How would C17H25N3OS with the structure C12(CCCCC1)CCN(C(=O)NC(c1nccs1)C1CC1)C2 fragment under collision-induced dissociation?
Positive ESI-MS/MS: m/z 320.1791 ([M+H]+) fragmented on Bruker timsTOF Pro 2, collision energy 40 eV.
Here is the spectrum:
181.0435 [2](C8H9N2OS+) 166.1234 [12](C10H16NO+) 140.1441 [16](C9H18N+) 138.0379 [100](C7H8NS+) 136.0224 [28](C7H6NS+)
123.0146 [18](C6H5NS+) 98.0071 [3](C4H4NS+) 81.0711 [5](C6H9+)
Collision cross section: 179.7
